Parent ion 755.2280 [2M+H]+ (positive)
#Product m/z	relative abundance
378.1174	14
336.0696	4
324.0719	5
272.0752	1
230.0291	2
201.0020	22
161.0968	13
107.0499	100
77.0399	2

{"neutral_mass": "377.1097", "formula": "C19H20FNO4S", "fragments": "378.1174 C19H21FNO4S+, 336.0696 C16H15FNO4S+, 201.0020 C8H6FO3S+", "smiles": "c1c(S(C)(=O)=O)ccc(F)c1C(=O)N(Cc1cccc(O)c1)CC1CC1", "instrument": "Bruker timsTOF Pro 2", "collision_energy": "60 eV", "ccs": "254.6"}
